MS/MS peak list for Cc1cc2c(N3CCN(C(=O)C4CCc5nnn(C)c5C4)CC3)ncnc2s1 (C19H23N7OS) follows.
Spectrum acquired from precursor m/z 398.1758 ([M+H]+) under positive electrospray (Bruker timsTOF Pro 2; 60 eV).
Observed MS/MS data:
large (> 30 %): 93.057 [C6H7N+], 108.081 [C7H10N+], 192.059 [C9H10N3S+] | medium (5–30 %): 106.065 [C7H8N+], 132.043, 137.071 [C7H9N2O+], 149.017 [C7H5N2S+], 151.033 [C7H7N2S+], 158.082, 165.047, 179.053, 191.063 [C10H11N2S+], 192.053, 235.103 [C11H15N4S+] | small (≤ 5 %): 107.062, 124.075 [C7H10NO+], 138.090 [C8H12NO+], 166.040, 178.043 [C8H8N3S+], 218.078
Ion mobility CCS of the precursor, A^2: 259.1
